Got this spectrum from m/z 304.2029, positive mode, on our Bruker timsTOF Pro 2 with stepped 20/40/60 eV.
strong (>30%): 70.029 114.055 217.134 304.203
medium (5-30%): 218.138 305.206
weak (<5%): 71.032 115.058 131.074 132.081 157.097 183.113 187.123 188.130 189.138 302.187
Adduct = [M+H]+
Formula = C17H25N3O2
Rdbe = 7
Smiles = Cc1cccc(C)c1N1CCN(C(=O)N2CCOCC2)CC1
